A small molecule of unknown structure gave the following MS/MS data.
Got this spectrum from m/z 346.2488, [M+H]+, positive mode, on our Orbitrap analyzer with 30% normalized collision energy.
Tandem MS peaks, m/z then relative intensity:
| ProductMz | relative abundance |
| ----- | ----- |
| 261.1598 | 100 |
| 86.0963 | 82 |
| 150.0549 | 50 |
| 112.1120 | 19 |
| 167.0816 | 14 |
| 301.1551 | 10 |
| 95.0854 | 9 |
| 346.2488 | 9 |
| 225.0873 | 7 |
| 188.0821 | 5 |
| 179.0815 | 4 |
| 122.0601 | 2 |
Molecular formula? C20H31N3O2. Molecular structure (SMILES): C(C(=O)NCC1(N2CCCCC2)CCCCC1)c1ccc(OC)cn1.
